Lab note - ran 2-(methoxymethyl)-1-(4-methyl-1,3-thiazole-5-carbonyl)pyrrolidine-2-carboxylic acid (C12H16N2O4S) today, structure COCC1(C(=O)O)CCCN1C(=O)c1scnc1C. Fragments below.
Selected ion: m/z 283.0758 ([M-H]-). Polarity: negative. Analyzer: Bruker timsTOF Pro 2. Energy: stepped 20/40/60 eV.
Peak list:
>30%: 98.0062 [C4H4NS-], 180.0485 [C9H10NOS-], 207.0592 [C10H11N2OS-] | 5-30%: 70.9951, 123.9857 [C5H2NOS-], 124.0218, 156.0122, 179.0645 [C9H11N2S-]
Collision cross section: 170.7
